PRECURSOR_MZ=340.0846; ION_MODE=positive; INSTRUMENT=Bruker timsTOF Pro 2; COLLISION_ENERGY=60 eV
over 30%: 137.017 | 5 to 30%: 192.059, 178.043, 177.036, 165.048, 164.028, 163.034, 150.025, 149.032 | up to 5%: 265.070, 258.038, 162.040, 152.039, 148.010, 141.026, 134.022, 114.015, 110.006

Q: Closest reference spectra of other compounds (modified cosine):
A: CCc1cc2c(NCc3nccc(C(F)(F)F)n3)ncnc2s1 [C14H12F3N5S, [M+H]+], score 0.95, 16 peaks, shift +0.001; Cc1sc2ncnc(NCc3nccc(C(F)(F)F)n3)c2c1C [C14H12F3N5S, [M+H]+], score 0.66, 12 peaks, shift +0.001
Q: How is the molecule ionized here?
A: [M+H]+
Q: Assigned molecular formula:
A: C14H12F3N5S
Q: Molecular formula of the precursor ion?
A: C14H13F3N5S+
Q: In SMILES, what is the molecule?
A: CCc1cc2c(NCc3ncc(C(F)(F)F)cn3)ncnc2s1
